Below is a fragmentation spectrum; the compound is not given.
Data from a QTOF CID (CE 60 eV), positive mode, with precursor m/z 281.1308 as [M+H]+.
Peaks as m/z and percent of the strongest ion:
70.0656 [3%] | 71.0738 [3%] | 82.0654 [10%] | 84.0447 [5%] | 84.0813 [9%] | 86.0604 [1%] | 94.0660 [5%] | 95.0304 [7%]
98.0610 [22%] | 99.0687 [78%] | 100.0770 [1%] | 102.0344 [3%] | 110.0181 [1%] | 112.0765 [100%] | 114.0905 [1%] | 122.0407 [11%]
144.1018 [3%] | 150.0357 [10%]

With [M+H]+ as the ion type, we get M = 281.1308 - 1.0073 = 280.1235.
Neutral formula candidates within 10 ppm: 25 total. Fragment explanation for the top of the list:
C14H20N2O2S -3.7 ppm, 94%
C14H17FN2O3 +4.3 ppm, 100%
C12H14F2N6 -4.6 ppm, 94%
C7H14F2N8O2 +9.8 ppm, 95%
Looks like C14H17FN2O3 is the answer: fragments fit, +4.3 ppm, RDBE 7.
Working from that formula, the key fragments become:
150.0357 C8H5FNO+, loss of C6H13NO2
144.1018 C7H14NO2+, loss of C7H4FNO
122.0407 C7H5FN+, loss of C7H13NO3
112.0765 C6H10NO+, loss of C8H8FNO2
99.0687 C5H9NO+, loss of C9H9FNO2
98.0610 C5H8NO+, loss of C9H10FNO2
84.0813 C5H10N+, loss of C9H8FNO3
84.0447 C4H6NO+, loss of C10H12FNO2
82.0654 C5H8N+, loss of C9H10FNO3
Product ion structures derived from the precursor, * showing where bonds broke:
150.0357 *Cc1nc2ccc(F)cc2o1
144.1018 *CN1CCOC(COC)C1
112.0765 *CC1CN(C*)CCO1
84.0447 *C1CN(*)CCO1
Top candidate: 6-fluoro-2-{[2-(methoxymethyl)morpholin-4-yl]methyl}-1,3-benzoxazole, C14H17FN2O3, SMILES COCC1CN(Cc2nc3ccc(F)cc3o2)CCO1
